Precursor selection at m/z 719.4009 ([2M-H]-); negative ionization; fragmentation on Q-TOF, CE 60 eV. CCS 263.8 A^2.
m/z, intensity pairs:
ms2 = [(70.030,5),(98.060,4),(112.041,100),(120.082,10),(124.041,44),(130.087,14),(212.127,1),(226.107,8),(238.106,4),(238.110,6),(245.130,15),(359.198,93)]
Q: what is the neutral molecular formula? C20H28N2O4. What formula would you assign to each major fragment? 359.198 C20H27N2O4-; 245.130 C14H17N2O2-; 238.110 C12H16NO4-; 226.107 C11H16NO4-; 130.087 C6H12NO2-; 124.041 C6H6NO2-; 120.082 C8H10N-; 112.041 C5H6NO2-. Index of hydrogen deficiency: 8. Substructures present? carboxylic acid; amide; lactam; benzene ring. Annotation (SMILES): CCCC(CNC(=O)C1CCC(=O)N(c2ccc(C)c(C)c2)C1)C(=O)O.
